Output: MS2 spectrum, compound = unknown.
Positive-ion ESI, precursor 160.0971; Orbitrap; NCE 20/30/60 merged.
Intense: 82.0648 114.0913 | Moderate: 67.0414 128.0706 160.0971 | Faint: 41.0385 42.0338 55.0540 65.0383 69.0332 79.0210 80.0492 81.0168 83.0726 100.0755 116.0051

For [M+H]+ the neutral molecule weighs 160.0971 - 1.0073 = 159.0898.
Got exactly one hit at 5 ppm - C7H13NO3, +1.8 ppm error, RDBE 2.
Explained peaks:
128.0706 C6H10NO2+, loss of methanol (CH4O)
114.0913 C6H12NO+, loss of formic acid (or H2O + CO) (CH2O2)
100.0755 C5H10NO+, loss of C2H4O2
82.0648 C5H8N+, loss of C2H6O3
67.0414 C4H5N+, loss of C3H9O3
Fragment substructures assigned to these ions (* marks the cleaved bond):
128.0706 *C1CC(C(=O)O)N(C)C1
114.0913 *C1CC(OC)CN1C
82.0648 *C1CC(*)N(C)C1
Pretty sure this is (2S,4S)-4-Methoxy-1-methylpyrrolidine-2-carboxylic acid, C7H13NO3, SMILES COC1CC(C(=O)O)N(C)C1.
NP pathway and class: Alkaloids; Ornithine alkaloids; Pyrrolidine alkaloids
